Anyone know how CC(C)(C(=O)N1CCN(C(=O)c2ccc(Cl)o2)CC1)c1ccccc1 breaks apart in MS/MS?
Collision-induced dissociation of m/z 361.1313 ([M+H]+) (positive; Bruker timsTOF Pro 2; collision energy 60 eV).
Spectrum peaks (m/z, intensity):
79.0541(4) C6H7+
91.0545(100)
119.0860(23) C9H11+
128.9742(23) C5H2ClO2+
CCS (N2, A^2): 184.6
